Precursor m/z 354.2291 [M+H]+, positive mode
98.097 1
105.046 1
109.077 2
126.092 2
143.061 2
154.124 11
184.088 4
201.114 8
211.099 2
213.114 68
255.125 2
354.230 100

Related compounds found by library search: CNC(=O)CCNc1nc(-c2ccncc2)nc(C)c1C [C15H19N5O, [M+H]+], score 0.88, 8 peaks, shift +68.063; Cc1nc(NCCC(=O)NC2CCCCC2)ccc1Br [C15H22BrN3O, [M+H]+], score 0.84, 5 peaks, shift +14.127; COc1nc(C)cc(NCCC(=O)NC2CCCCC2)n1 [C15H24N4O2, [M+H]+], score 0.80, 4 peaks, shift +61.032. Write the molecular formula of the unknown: C20H27N5O. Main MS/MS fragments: 213.114 C12H13N4+; 201.114 C11H13N4+; 184.088 C11H10N3+; 154.124 C9H16NO+. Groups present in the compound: amide, pyridine, pyrimidine. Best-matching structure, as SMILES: Cc1nc(-c2ccncc2)nc(NCCC(=O)N2CCCCCC2)c1C. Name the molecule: 1-(azepan-1-yl)-3-{[5,6-dimethyl-2-(pyridin-4-yl)pyrimidin-4-yl]amino}propan-1-one. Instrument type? Bruker timsTOF Pro 2. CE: 20/40/60 eV combined. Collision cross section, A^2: 197.2.
